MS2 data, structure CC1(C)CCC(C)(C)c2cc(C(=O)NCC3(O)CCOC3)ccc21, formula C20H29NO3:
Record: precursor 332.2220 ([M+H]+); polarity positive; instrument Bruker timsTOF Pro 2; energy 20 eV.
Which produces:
+++ (above 30% of base peak) at m/z 332.222 [C20H30NO3+], 215.143 [C15H19O+].
++ (5-30%) at m/z 314.212 [C20H28NO2+], 100.076 [C5H10NO+].
+ (below 5%) at m/z 83.050 [C5H7O+], 82.065 [C5H8N+].
